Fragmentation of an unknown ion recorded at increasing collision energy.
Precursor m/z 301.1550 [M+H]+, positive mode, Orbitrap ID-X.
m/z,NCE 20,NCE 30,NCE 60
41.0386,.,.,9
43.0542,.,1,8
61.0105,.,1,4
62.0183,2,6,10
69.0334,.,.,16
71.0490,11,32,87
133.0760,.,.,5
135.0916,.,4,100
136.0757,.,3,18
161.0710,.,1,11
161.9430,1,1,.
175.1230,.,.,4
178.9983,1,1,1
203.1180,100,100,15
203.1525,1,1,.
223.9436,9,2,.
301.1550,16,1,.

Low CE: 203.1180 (C12H15N2O+) most intense. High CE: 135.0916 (C8H11N2+) most intense.
{"fragments": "203.1180 C12H15N2O+, 161.0710 C9H9N2O+, 135.0916 C8H11N2+, 71.0490 C4H7O+, 69.0334 C4H5O+", "formula": "C17H20N2O3", "smiles": "O=C(Nc1ccc2c(c1)N(C(=O)C1CCCO1)CC2)C1CC1"}
